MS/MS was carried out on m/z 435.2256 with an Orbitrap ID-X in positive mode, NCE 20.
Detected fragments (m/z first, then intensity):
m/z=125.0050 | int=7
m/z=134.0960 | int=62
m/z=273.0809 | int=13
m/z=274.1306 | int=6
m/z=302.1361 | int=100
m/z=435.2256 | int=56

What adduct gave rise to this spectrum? [M+H]+. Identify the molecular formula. C22H26N8O2. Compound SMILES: Cc1ccc(N2CC(C(=O)N3CCN(c4ncnc5c4nnn5C)CC3)CC2=O)cc1C.
